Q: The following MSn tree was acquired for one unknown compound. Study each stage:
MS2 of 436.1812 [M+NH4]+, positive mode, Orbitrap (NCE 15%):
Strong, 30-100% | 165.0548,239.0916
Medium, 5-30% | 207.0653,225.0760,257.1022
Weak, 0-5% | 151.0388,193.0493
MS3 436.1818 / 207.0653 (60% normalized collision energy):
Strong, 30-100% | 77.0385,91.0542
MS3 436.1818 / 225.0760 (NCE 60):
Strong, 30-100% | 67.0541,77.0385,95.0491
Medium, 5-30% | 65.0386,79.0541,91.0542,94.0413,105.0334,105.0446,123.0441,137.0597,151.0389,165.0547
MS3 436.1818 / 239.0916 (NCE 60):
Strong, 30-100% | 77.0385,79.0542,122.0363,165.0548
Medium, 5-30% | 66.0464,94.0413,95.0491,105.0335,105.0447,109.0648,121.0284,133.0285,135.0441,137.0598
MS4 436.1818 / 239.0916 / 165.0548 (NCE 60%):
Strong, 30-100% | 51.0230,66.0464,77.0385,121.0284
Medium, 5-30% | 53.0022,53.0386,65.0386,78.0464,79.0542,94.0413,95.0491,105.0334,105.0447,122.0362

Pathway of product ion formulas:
C18H30NO11+, minus C7H19NO7 gives C11H11O4+
C18H30NO11+, minus C7H17NO6 gives C11H13O5+
C18H30NO11+, minus C6H15NO6 gives C12H15O5+, minus C3H6O2 gives C9H9O3+
FORMULA: C18H26O11
CLASS: Prenol lipids / Terpene glycosides
SMILES: CC=C1C(OC2OC(CO)C(O)C(O)C2O)OC=C(C(=O)OC)C1CC(=O)OC
NAME: oleoside dimethyl ester
REPORTED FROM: Fraxinus excelsior, Ligustrum lucidum and 6 more
